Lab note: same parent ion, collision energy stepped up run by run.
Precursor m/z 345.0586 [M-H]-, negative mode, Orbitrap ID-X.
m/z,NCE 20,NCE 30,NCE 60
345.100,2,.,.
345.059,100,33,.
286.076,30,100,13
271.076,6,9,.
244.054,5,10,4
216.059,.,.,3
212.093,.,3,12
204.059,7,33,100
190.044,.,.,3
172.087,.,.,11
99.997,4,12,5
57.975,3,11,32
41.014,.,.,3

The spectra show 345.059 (C14H13N6OS2-) as the strongest signal at low energy, with 204.059 (C10H10N3S-) taking its place at high energy.
{"fragments": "244.054 C12H10N3OS-, 204.059 C10H10N3S-, 172.087 C10H10N3-, 99.997 C2H2N3S-, 57.975 CNS-", "formula": "C14H14N6OS2", "smiles": "Cn1c(Cc2ccccc2)nnc1SCC(=O)Nc1nncs1"}
